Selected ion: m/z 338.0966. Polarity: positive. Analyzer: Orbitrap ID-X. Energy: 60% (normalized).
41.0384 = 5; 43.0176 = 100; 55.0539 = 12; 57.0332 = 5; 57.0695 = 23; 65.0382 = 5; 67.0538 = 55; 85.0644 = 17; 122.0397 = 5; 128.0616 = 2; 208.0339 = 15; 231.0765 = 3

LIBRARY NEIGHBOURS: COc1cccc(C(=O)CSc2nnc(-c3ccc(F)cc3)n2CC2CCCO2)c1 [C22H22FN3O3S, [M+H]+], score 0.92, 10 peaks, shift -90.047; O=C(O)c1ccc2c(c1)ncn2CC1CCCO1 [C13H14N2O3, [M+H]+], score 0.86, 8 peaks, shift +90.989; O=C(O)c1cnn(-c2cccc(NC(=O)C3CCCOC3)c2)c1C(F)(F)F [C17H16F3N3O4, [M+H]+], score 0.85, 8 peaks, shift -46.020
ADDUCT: [M+H]+
CANDIDATE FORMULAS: C13H18F2NO5P (+0.8 ppm), C15H16FN3O3S (-0.9 ppm), C10H17ClFN7OS (+1.6 ppm), C8H19ClF2N5O3P (+3.3 ppm), C9H22Cl2FN5OS (-3.8 ppm); 42 CHNOPSFCl formulas within 5 ppm
FORMULA: C15H16FN3O3S
FRAGMENTS: 67.0538 C5H7+, 57.0695 C4H9+, 43.0176 C2H3O+
GROUPS: carboxylic acid; thioether; benzene ring; aryl fluoride
SMILES: O=C(O)CSc1nnc(-c2ccc(F)cc2)n1CC1CCCO1
